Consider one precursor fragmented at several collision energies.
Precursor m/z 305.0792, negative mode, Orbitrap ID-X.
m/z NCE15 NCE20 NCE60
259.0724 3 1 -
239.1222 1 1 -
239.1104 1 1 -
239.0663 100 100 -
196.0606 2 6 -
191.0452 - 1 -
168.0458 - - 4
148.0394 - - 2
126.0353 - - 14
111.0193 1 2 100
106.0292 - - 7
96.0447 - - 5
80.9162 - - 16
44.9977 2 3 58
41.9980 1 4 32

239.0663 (C10H11N2O5-) is most intense at low collision energy but is overtaken by 111.0193 (C4H3N2O2-) at high collision energy.
Adduct	[M+HCOO]-
Formula	C10H13FN2O5
Smiles	CC1(F)C(O)C(CO)OC1n1ccc(=O)[nH]c1=O
